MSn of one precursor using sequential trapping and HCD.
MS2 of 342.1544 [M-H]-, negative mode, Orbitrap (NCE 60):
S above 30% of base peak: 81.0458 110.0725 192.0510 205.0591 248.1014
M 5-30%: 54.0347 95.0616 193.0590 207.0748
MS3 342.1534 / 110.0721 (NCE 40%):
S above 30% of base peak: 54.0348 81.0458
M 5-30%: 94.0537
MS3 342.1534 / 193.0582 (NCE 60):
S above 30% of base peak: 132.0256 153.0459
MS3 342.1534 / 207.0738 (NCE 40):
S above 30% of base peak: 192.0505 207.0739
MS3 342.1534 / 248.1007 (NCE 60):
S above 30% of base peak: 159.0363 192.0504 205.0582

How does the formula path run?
C18H18F2N5-, minus C13H10F2N2 gives C5H8N3-
C18H18F2N5-, minus C8H11N3 gives C10H7F2N2-
C18H18F2N5-, minus C7H9N3 gives C11H9F2N2-
C18H18F2N5-, minus C5H6N2 gives C13H12F2N3-
Which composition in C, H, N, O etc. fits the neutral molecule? C18H19F2N5
Inferred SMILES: Cc1cn[nH]c1CNC1CCc2nc(-c3ccc(F)cc3F)cn2C1
